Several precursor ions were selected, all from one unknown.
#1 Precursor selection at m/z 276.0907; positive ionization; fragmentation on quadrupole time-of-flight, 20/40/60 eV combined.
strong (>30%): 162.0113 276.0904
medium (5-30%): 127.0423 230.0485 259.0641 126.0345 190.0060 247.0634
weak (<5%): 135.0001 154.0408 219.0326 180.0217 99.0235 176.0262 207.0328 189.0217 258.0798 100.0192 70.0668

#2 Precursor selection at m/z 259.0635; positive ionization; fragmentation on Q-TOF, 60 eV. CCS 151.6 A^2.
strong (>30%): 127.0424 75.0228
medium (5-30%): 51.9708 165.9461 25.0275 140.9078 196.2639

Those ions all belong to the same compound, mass 275.0834 from 276.0907 as [M+H]+; 275.0828 from 259.0635 as [M+H-NH3]+.
Formula	C14H14ClN3O
Fragments	from the [M+H]+ precursor, 259.0641 C14H12ClN2O+, 230.0485 C12H9ClN3+, 162.0113 C9H5ClN+, 127.0423 C9H5N+, 126.0345 C9H4N+
Smiles	NC1CCN(C(=O)c2ccc3ccc(Cl)cc3n2)C1
